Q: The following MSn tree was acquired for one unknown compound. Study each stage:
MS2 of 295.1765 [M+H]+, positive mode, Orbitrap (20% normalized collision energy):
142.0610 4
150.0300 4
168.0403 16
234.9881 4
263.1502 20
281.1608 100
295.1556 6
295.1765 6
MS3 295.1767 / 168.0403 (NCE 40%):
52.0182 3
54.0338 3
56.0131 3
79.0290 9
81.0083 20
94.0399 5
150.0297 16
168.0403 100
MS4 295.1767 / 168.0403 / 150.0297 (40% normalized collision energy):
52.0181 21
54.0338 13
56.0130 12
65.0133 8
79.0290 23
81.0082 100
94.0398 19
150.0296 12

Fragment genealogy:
C14H23N4O3+, minus C8H17N gives C6H6N3O3+, minus H2O gives C6H4N3O2+
Question: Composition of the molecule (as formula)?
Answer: C14H22N4O3
Question: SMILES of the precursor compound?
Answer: COC(=O)c1cc(NC(=O)NCC2(C(C)C)CC2)n(C)n1
